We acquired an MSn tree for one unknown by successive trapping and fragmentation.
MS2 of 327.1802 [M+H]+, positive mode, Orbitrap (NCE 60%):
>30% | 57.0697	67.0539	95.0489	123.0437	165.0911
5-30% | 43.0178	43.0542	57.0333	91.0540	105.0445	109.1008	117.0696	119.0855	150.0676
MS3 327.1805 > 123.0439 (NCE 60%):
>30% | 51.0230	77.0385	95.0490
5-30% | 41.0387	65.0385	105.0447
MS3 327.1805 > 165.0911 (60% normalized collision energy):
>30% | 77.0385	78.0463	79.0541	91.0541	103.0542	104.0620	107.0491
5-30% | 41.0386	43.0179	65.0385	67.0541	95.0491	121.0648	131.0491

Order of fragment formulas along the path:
C17H27O6+ -(C10H20O4)-> C7H7O2+
C17H27O6+ -(C7H14O4)-> C10H13O2+
Composition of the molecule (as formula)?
C17H26O6
Superclass/class:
Prenol lipids / Monoterpenoids
Proposed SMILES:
OCC1=CC(OC(C)=O)C(C(C)C)C(OC(=O)CC(C)C)C1=O
